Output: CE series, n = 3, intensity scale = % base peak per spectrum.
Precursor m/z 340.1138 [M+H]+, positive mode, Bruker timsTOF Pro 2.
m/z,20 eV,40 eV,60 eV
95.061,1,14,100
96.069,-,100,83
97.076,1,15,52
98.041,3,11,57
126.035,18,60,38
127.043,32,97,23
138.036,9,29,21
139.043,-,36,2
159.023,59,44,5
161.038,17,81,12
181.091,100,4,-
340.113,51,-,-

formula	C15H18FN3O3S
name	N-[2-(cyclopropylmethoxy)-5-fluorophenyl]-3,5-dimethyl-1H-pyrazole-4-sulfonamide
smiles	[nH]1nc(C)c(S(=O)(=O)Nc2cc(F)ccc2OCC2CC2)c1C
